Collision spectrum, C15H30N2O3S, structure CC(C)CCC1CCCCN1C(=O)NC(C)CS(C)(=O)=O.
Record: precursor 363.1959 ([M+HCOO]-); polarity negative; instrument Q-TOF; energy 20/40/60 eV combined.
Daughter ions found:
Ion at 77.979, int. 3 [CH2O2S-]; Ion at 78.987, int. 11 [CH3O2S-]; Ion at 93.002, int. 100 [C2H5O2S-]; Ion at 317.190, int. 89 [C15H29N2O3S-]
Collision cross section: 186.7
